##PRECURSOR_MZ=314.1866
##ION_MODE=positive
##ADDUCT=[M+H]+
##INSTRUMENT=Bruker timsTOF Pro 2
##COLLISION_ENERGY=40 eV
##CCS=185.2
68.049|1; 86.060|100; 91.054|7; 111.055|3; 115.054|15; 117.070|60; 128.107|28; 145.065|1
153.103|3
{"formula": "C18H23N3O2", "smiles": "CC(C)N1CCOC(c2noc(C3(c4ccccc4)CC3)n2)C1"}
